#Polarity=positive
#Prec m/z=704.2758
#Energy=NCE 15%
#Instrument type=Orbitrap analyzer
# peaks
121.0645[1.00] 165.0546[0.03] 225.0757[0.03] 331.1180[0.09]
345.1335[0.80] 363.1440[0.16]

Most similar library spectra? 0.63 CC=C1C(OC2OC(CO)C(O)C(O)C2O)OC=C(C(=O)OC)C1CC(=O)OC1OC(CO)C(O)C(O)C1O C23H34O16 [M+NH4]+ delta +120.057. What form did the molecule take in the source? [M+NH4]+. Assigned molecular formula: C31H42O17. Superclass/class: Lipids and lipid-like molecules > Prenol lipids > Terpene glycosides. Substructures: ester; phenol; alcohol; methoxy; glycoside; benzene ring. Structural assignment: CC=C1C(OC2OC(COC3OC(CO)C(O)C(O)C3O)C(O)C(O)C2O)OC=C(C(=O)OC)C1CC(=O)OCCc1ccc(O)cc1. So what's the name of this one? Excelside b. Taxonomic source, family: Oleaceae.
